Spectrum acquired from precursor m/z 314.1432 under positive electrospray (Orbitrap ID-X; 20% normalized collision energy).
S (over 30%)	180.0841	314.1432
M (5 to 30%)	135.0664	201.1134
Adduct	[M+H]+
Formula	C16H19N5S
Fragments	201.1134 C11H13N4+; 180.0841 C10H14NS+; 135.0664 C6H7N4+
Smiles	CCc1csc(C2CCCN(c3ncnc4[nH]ccc34)C2)n1
